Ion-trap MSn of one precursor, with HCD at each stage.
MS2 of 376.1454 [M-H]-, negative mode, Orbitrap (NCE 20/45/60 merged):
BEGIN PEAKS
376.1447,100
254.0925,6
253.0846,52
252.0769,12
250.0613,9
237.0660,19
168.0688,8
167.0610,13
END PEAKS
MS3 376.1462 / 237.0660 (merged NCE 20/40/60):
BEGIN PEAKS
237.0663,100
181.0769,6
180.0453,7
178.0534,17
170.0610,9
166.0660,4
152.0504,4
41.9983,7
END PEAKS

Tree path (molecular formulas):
C22H19FN3O2-, minus C8H10FN gives C14H9N2O2-
- Formula: C22H20FN3O2
- Identify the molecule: IM-12
- Predicted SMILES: Cc1[nH]c2ccccc2c1C1=C(NCCc2ccc(F)cc2)C(=O)N(C)C1=O
